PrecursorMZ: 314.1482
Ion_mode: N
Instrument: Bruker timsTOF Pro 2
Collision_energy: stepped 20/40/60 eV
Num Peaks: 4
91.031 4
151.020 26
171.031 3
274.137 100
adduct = [M-H]-
neutral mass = 315.1558
formula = C15H20F3N3O
fragments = 274.137 C15H17FN3O-
rdbe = 6
smiles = O=C(NCC1(C2CCC2)CCC1)c1ccnn1CC(F)(F)F
name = N-({[1,1'-bi(cyclobutane)]-1-yl}methyl)-1-(2,2,2-trifluoroethyl)-1H-pyrazole-5-carboxamide
